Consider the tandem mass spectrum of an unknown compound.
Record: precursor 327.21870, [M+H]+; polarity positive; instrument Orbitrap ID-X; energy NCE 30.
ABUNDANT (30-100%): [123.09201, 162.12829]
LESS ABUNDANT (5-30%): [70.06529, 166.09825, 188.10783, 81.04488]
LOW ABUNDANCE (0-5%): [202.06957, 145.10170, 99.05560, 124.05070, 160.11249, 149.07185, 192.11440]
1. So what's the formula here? C19H26N4O
2. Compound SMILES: CCc1ccc2c(c1)CCN(C(=O)NCc1ccn(C(C)C)n1)C2
